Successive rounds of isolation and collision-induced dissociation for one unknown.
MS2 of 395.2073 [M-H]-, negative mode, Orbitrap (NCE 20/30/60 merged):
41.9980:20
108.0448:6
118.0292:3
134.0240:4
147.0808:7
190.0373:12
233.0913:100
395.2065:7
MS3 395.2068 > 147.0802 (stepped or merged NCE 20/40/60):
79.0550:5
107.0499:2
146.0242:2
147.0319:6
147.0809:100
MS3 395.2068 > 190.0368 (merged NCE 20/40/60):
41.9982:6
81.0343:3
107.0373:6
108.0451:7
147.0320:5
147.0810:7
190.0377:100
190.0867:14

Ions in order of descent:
C22H27N4O3- -(C14H18NO3)-> C8H9N3-
Question: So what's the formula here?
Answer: C22H28N4O3
Question: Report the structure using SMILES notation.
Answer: CC(C)C(NC(=O)N1CCN(c2ccccc2)CC1)C(=O)Nc1ccc(O)cc1
